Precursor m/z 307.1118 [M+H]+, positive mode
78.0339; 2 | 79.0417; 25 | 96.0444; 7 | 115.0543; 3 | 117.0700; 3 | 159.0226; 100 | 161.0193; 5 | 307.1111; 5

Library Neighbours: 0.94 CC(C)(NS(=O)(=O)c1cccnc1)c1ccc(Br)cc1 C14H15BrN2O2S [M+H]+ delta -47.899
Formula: C15H18N2O3S
Fragments: 159.0226 C5H7N2O2S+, 79.0417 C5H5N+
Smiles: O(C)CC(C)(NS(=O)(=O)c1cccnc1)c1ccccc1
Instrument: Bruker timsTOF Pro 2
Collision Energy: 20/40/60 eV combined
Ccs: 167.6
